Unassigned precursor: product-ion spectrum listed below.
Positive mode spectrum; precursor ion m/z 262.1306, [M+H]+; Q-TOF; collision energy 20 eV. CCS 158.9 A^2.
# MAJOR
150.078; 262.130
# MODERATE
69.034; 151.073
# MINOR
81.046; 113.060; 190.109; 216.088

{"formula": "C12H15N5O2", "smiles": "CNc1cnc(-c2noc(CC3CCOC3)n2)cn1"}
